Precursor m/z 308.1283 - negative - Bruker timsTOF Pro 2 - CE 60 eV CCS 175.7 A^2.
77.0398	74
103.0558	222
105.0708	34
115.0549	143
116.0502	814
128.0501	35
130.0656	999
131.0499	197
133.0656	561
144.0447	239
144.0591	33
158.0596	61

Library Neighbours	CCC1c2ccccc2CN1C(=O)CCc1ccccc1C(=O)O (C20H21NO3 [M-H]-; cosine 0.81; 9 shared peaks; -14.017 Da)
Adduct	[M-H]-
Candidate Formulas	C12H16FN7O2 (+2.0 ppm), C19H19NO3 (-3.0 ppm), C9H20ClF4N5 (+4.0 ppm), C12H25ClN3O2P (-5.5 ppm), C15H23N3S2 (+7.2 ppm); 32 CHNOPSFCl formulas within 10 ppm
Formula	C19H19NO3
Groups	carboxylic acid; amide; benzene ring
Smiles	CC1c2ccccc2CN1C(=O)CCc1ccc(C(=O)O)cc1
